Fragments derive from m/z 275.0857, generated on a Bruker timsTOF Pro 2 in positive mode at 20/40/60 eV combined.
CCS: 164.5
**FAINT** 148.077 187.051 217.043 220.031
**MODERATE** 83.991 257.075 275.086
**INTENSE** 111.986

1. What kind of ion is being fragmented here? [M+H]+
2. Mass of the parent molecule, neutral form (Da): 274.0776
3. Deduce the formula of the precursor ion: C14H15N2O2S+
4. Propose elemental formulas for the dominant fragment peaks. 257.075 C14H13N2OS+; 111.986 C4H2NOS+; 83.991 C3H2NS+
5. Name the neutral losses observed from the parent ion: H2O (water) to 257.075
6. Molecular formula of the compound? C14H14N2O2S
7. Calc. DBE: 9
8. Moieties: amide; benzene ring; thiazole
9. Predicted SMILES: C=C(C)COc1cccc(NC(=O)c2cscn2)c1
